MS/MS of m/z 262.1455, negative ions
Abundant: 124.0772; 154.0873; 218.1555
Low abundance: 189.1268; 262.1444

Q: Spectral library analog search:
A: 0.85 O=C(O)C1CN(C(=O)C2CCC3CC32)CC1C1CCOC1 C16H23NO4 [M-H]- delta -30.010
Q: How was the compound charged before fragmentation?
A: [M-H]-
Q: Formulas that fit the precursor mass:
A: C15H21NO3 (+2.4 ppm), C13H23F2NS (+3.2 ppm), C10H22ClN5O (+5.7 ppm); 8 CHNOPSFCl formulas within 10 ppm
Q: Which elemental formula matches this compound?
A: C15H21NO3
Q: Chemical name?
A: (3aRS,6aRS)-2-[(1R,3r,5S)-bicyclo[3.1.0]hexane-3-carbonyl]-octahydrocyclopenta[c]pyrrole-3a-carboxylic acid
Q: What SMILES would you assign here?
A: C(=O)(C1CC2CC2C1)N1CC2CCCC2(C(=O)O)C1
Q: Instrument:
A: Bruker timsTOF Pro 2
Q: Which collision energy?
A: 40 eV
Q: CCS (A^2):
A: 169.1
